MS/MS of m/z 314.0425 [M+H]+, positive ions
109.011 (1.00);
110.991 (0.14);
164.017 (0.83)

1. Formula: C15H11N3OS2
2. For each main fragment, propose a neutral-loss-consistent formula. 164.017 C8H6NOS+
3. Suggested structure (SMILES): c1csc(-c2cnc(CSc3nc4ccccc4[nH]3)o2)c1
4. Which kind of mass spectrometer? Bruker timsTOF Pro 2
5. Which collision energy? 20/40/60 eV combined
6. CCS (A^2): 173.3
